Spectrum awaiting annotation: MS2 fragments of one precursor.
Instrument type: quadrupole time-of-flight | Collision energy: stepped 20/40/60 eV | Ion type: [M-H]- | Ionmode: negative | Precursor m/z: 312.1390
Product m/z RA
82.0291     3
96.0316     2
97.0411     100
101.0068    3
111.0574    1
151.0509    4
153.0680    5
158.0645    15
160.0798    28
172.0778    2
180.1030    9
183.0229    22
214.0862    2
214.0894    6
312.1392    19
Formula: C14H23N3O3S
Smiles: Cc1cc(NC(=O)C(C)SCC(=O)NC(C)C(C)C)no1
